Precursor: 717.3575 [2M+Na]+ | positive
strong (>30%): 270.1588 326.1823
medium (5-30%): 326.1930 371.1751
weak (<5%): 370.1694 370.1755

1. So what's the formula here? C18H25N3O4
2. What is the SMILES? CC(C(=O)O)C(=O)Nc1cccc(NC(=O)CN2CCCCCC2)c1
3. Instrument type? Bruker timsTOF Pro 2
4. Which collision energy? 60 eV
5. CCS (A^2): 273.8
